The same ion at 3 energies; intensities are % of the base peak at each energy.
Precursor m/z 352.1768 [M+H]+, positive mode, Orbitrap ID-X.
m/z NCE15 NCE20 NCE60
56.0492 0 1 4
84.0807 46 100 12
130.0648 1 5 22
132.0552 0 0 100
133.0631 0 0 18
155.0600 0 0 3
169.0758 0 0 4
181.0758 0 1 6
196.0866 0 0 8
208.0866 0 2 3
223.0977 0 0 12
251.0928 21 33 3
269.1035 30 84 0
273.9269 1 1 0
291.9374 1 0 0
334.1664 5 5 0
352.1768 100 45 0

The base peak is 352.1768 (C19H22N5O2+) when the collision energy is low and 132.0552 (C7H6N3+) when it is high.
Question: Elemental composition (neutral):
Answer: C19H21N5O2
Question: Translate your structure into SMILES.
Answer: O=C(c1cccc(NCc2cnc3ccnn3c2)c1)N1CCCC(O)C1
